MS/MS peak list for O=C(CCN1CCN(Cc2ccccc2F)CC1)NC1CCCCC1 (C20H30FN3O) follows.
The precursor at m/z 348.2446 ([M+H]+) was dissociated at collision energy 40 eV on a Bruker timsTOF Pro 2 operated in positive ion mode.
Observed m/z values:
	70.066 / 13
	98.084 / 8
	109.045 / 27
	164.088 / 27
	207.130 / 100
Collision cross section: 195.8
